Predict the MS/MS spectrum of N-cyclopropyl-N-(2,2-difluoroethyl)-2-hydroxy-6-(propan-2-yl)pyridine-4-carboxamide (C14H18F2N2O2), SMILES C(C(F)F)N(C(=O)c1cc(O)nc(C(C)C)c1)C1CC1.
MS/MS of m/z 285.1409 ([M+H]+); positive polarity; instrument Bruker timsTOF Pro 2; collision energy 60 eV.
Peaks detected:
[77.0385, 22.4]
[79.0541, 10.6]
[91.0542, 21.7]
[94.0651, 13.4] C6H8N+
[104.0497, 25.4] C7H6N+
[116.0521, 8.6] C5H7FNO+
[118.0651, 14.5] C8H8N+
[119.0728, 18.7] C8H9N+
[122.0603, 31.2] C7H8NO+
[136.0758, 9.4] C8H10NO+
[137.0839, 100.0] C8H11NO+
[150.0922, 16.3]
